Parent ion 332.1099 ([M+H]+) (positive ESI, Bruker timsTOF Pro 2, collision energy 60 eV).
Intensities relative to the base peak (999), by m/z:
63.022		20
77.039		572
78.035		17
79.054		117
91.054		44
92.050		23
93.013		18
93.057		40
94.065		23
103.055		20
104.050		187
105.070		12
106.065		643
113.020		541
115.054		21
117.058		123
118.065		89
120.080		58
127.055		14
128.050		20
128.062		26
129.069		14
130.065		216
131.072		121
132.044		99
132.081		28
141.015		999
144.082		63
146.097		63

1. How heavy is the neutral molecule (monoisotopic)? 331.1020
2. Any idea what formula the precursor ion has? C18H16F2NO3+
3. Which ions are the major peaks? 141.015 C7H3F2O+; 106.065 C7H8N+; 77.039 C6H5+
4. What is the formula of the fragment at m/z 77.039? C6H5+
5. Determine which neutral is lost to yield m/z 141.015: C11H13NO2
6. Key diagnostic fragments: 77.039 = phenyl
7. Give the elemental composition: C18H15F2NO3
8. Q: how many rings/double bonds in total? 11
9. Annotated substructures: ester, lactam, benzene ring, aryl fluoride
10. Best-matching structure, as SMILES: O=C(OCC1CC(=O)N(c2ccccc2)C1)c1c(F)cccc1F
